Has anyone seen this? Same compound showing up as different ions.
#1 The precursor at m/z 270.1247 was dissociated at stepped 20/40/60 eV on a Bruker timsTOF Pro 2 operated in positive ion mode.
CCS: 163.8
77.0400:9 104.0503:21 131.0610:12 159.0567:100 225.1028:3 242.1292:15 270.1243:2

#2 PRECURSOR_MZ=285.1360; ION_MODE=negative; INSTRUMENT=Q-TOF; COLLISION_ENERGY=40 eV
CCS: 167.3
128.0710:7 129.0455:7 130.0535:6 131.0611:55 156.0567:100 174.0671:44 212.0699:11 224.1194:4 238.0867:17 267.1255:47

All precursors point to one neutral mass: 286.1440 from 270.1247 as [M+H-NH3]+; 286.1433 from 285.1360 as [M-H]-.
FORMULA	C15H18N4O2
FRAGMENTS	from the [M-H]- precursor, 267.1255 C15H15N4O-; 174.0671 C9H8N3O-; 156.0567 C9H6N3-; 131.0611 C8H7N2-; 129.0455 C8H5N2-
SMILES	Cc1cc(C(=O)N2CCCCC2C(N)=O)c2n[nH]cc2c1
